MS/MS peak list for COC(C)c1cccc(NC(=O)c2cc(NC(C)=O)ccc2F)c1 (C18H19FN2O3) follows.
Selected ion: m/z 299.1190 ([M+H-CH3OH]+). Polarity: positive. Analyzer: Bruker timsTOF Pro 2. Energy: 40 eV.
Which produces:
m/z | Relative intensity | assignment
83.029 | 11 | 
103.055 | 4 | C8H7+
110.040 | 29 | C6H5FN+
111.024 | 17 | 
112.056 | 3 | C6H7FN+
118.065 | 2 | C8H8N+
124.056 | 4 | C7H7FN+
138.036 | 19 | C7H5FNO+
139.020 | 7 | 
152.051 | 17 | C8H7FNO+
180.046 | 100 | C9H7FNO2+
